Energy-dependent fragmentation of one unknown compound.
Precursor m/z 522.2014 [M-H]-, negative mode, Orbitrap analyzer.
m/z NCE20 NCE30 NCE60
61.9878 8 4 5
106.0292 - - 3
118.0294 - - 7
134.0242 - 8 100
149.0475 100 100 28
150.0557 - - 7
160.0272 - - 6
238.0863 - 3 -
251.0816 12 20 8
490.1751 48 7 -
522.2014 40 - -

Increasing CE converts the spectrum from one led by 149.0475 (C8H7NO2-) to one led by 134.0242 (C7H4NO2-).
- Peak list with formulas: 490.1751 C30H24N3O4-, 251.0816 C15H11N2O2-, 149.0475 C8H7NO2-, 134.0242 C7H4NO2-
- Proposed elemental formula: C31H29N3O5
- Give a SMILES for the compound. COc1ccc(C2Nc3cccc(O)c3C(=O)N2Cc2ccccc2)cc1COc1ccc(NC(C)=O)cc1
